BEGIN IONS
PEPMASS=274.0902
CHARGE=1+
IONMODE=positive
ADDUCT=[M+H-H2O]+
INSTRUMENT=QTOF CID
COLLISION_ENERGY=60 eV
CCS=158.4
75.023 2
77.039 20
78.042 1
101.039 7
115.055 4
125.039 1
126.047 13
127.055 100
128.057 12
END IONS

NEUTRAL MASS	291.0929
DIAGNOSTIC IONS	77.039 = phenyl
FORMULA	C15H17NO3S
RDBE	8
SMILES	O=S(=O)(NCC1(O)CCC1)c1cccc2ccccc12
NAME	N-[(1-hydroxycyclobutyl)methyl]naphthalene-1-sulfonamide
